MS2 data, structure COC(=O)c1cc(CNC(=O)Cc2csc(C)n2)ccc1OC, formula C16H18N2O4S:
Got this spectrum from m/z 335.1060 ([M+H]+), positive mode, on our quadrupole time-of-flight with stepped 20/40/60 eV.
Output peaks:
77.039:5;91.054:6;105.034:6;119.050:4;133.029:18;149.060:7;179.071:100;303.080:8
Ion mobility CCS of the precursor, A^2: 174.0
